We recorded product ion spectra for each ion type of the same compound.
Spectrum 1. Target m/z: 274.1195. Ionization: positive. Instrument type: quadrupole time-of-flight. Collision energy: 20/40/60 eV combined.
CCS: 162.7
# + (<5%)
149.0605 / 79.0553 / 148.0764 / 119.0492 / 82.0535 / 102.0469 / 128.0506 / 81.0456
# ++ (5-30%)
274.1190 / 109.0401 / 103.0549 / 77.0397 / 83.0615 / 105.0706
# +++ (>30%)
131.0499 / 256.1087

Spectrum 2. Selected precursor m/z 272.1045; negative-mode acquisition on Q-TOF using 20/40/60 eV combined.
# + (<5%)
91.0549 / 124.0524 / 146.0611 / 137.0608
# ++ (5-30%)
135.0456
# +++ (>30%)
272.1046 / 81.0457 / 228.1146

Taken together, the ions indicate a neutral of 273.1122 from 274.1195 as [M+H]+; 273.1118 from 272.1045 as [M-H]-.
{"formula": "C14H15N3O3", "fragments": "from the [M-H]- precursor, 228.1146 C13H14N3O-, 135.0456 C8H7O2-, 81.0457 C4H5N2-", "smiles": "Cn1nccc1C(=O)NCCc1ccc(C(=O)O)cc1", "name": "4-{2-[(1-methyl-1H-pyrazol-5-yl)formamido]ethyl}benzoic acid"}
